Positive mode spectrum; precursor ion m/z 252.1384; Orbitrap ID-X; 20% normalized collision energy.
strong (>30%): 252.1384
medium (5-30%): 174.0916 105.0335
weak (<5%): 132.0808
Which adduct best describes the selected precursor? [M+H]+. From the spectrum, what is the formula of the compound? C17H17NO. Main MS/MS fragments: 174.0916 C11H12NO+; 105.0335 C7H5O+. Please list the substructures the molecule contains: ketone, aniline nitrogen, benzene ring. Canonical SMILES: Cc1ccc(C)c(NC=CC(=O)c2ccccc2)c1.
